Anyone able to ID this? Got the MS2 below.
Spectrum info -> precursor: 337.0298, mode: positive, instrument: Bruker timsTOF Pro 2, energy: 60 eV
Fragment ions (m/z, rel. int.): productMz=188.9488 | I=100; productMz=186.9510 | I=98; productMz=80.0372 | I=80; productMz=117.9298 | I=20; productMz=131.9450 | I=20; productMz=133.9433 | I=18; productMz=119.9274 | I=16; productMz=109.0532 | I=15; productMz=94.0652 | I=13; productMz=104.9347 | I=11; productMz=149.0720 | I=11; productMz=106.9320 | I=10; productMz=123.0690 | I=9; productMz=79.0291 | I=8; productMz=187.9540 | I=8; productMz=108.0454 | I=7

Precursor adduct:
[M+H]+
What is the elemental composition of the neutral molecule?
C13H13BrN4O2
Notes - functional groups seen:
amide, pyridine, pyrazole, aryl bromide
Putative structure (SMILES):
Cc1cnc2c(c1)N(C(=O)c1c(Br)cnn1C)CCO2
